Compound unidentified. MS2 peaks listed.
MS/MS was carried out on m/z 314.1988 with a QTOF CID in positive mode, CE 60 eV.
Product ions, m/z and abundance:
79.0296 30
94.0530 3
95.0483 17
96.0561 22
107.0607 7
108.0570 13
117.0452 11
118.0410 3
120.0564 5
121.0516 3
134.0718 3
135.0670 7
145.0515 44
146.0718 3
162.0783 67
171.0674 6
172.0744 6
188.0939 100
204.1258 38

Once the [M+H]+ adduct is accounted for, M = 314.1988 - 1.0073 = 313.1915 Da.
10 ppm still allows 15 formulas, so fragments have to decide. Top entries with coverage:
C14H24FN5O2 +0.4 ppm, 95%
C15H28N3O2P -1.2 ppm, 95%
C17H23N5O +4.0 ppm, 100%
Fragment-based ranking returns C17H23N5O; error = +4.0 ppm, RDBE = 9.
Formulas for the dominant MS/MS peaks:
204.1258 C10H14N5+, loss of C7H10O
188.0939 C9H10N5+, loss of C8H14O
171.0674 C9H7N4+, loss of C8H17NO
162.0783 C7H8N5+, loss of C10H16O
145.0515 C7H5N4+, loss of C10H19NO
120.0564 C6H6N3+, loss of C11H18N2O
107.0607 C6H7N2+, loss of C11H17N3O
95.0483 C6H7O+, loss of C11H17N5
79.0296 C4H3N2+, loss of C13H21N3O
Conclusion: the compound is CC(C)c1cc(NC(=O)C2CC(C)(C)C2)n(-c2ncccn2)n1, formula C17H23N5O.
